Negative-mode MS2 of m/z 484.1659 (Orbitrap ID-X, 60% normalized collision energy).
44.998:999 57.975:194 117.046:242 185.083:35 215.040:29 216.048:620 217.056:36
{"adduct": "[M+HCOO]-", "neutral_mass": "439.1678", "formula": "C22H25N5O3S", "fragments": "217.056 C10H9N4S-, 185.083 C10H9N4-, 57.975 CNS-", "smiles": "N(CCc1ccc(OC)c(OC)c1)C(=O)CSc1nnc2n1CCN2c1ccccc1"}
